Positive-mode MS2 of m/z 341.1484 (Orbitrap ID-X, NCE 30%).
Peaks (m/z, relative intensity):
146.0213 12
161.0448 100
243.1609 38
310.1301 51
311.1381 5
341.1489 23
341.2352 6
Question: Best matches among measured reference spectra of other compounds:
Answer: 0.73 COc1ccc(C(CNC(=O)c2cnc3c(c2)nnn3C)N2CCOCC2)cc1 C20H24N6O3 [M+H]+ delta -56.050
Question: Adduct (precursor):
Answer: [M+Na]+
Question: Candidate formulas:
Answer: C12H25F3N2O2S (+0.9 ppm), C10H22N8O2S (+1.7 ppm), C9H24ClFN6O3 (+2.9 ppm), C17H22N2O4 (+3.8 ppm); 18 CHNOPSFCl formulas within 5 ppm
Question: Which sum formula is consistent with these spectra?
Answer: C17H22N2O4
Question: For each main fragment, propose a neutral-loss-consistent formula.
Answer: 311.1381 C16H20N2NaO3+; 310.1301 C16H19N2NaO3+; 161.0448 C7H8NNaO2+; 146.0213 C6H5NNaO2+
Question: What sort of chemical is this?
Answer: Benzenoids > Phenol ethers > Aminophenyl ethers
Question: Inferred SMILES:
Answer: COc1cc(N)ccc1OCCCOc1ccc(N)cc1OC
Question: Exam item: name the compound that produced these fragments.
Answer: 4-[3-(4-amino-2-methoxyphenoxy)propoxy]-3-methoxyaniline
